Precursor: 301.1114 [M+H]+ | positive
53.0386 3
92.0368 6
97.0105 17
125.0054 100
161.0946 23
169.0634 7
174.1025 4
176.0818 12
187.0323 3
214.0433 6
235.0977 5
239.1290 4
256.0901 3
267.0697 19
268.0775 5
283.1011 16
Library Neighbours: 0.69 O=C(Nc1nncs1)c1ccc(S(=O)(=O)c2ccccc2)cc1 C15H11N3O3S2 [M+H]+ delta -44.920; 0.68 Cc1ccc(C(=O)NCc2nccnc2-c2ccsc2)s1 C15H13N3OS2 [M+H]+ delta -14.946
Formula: C15H16N4OS
Smiles: Cc1ccsc1C(=O)Nc1cccn2nc(C(C)C)nc12
Name: 3-METHYL-N-[2-(PROPAN-2-YL)-[1,2,4]TRIAZOLO[1,5-A]PYRIDIN-8-YL]THIOPHENE-2-CARBOXAMIDE
Instrument: Orbitrap ID-X
Collision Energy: NCE 60
